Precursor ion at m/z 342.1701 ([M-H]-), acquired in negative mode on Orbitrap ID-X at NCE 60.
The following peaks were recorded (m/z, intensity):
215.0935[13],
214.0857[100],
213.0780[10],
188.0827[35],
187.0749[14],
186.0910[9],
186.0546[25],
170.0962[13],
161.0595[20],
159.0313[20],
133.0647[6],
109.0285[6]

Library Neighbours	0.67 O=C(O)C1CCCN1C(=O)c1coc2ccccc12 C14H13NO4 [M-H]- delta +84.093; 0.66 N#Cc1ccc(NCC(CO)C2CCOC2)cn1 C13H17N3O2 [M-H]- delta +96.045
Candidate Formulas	C20H25NO4 (-2.9 ppm), C14H30ClNO6 (+3.5 ppm), C18H24F3NO2 (+4.3 ppm); 19 CHNOPSFCl formulas within 5 ppm
Formula	C20H25NO4
Fragments	214.0857 C13H12NO2-, 188.0827 C12H12O2-, 186.0546 C11H8NO2-
Smiles	COc1ccc(C2(C#N)CCC(C(=O)O)CC2)cc1OC1CCCC1
Name	Cilomilast
